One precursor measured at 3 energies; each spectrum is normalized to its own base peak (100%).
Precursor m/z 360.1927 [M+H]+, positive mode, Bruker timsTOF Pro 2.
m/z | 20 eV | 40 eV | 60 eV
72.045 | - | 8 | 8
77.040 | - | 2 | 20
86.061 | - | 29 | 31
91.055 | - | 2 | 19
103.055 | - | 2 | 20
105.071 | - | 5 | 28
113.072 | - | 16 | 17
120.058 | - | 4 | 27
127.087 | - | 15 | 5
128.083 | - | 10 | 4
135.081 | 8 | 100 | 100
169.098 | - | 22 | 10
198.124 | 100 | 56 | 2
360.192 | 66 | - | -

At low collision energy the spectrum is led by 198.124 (C9H16N3O2+); at high energy, 135.081 (C9H11O+) takes over.
Main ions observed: 198.124 C9H16N3O2+, 169.098 C8H13N2O2+, 135.081 C9H11O+, 128.083 C5H10N3O+, 127.087 C6H11N2O+, 120.058 C6H6N3+, 113.072 C5H9N2O+, 105.071 C8H9+. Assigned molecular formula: C19H25N3O4. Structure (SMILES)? CC(C)c1nnc(C2CN(C(=O)Cc3ccc(C)c(OC)c3)CCO2)o1.
